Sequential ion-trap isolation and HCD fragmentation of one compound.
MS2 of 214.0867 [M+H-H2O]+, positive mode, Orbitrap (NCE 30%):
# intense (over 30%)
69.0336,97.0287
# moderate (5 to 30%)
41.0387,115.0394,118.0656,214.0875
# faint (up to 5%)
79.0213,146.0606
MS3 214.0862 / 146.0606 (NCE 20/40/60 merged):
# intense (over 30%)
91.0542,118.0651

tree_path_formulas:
C13H12NO2+, minus C4H4O gives C9H8NO+
1. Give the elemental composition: C13H13NO3
2. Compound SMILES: O=C(O)C1(C(=O)N2Cc3ccccc3C2)CC1
